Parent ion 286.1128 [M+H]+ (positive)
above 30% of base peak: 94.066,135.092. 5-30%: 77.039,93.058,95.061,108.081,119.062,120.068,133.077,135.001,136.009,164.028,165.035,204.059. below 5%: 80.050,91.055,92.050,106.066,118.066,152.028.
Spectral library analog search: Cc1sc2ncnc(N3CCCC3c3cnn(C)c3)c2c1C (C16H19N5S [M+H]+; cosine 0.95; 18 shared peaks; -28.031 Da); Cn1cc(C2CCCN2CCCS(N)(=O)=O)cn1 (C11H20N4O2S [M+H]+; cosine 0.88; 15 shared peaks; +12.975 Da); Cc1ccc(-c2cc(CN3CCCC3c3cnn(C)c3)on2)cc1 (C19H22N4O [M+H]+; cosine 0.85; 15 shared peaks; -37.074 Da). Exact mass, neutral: 285.1048. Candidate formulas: C10H18ClF2N3O2 (-0.1 ppm), C14H15N5S (+2.5 ppm), C12H22Cl2FNO (-2.5 ppm), C10H23NO4S2 (-4.7 ppm), C10H21ClFN3OS (-7.9 ppm); 26 CHNOPSFCl formulas within 10 ppm. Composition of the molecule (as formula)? C14H15N5S. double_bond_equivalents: 10. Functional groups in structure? pyrrolidine; thiophene; pyrazole; pyrimidine. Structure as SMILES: s1ccc2c(N3CCCC3c3cnn(C)c3)ncnc12. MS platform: Bruker timsTOF Pro 2. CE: 40 eV. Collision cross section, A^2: 164.3.
